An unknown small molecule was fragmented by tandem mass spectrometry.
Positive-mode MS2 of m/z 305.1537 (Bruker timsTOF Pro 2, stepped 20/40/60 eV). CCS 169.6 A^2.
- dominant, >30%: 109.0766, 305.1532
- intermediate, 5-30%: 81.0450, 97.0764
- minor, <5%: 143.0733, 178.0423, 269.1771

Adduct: [M+H]+
Neutral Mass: 304.1455
Fragments: 109.0766 C6H9N2+; 97.0764 C5H9N2+; 81.0450 C4H5N2+
Formula: C16H21ClN4
Groups: secondary amine, aniline nitrogen, benzene ring, pyrrolidine, imidazole, aryl chloride
Name: 1-(3-chlorophenyl)-N-[(1-ethyl-1H-imidazol-2-yl)methyl]pyrrolidin-3-amine
Smiles: N(Cc1nccn1CC)C1CCN(c2cccc(Cl)c2)C1
